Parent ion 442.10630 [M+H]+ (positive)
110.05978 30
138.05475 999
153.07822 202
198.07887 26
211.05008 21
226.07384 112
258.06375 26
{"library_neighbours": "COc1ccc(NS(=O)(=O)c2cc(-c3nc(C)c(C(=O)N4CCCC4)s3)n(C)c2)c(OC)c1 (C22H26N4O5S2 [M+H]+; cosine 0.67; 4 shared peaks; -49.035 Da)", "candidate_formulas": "C21H19N3O6S (-1.0 ppm), C15H30Cl2FNO4S2 (+2.9 ppm), C27H14F3NO2 (+3.1 ppm), C12H19F4N3O10 (-3.7 ppm); 136 CHNOPSFCl formulas within 5 ppm", "formula": "C21H19N3O6S", "fragments": "153.07822 C8H11NO2+; 138.05475 C7H8NO2+; 110.05978 C6H8NO+", "rdbe": "14", "smiles": "COc1ccc(OC)c(NS(=O)(=O)c2ccc3c(c2)C(=O)N(C)c2ncccc2O3)c1", "instrument": "Orbitrap ID-X", "collision_energy": "60% (normalized)"}
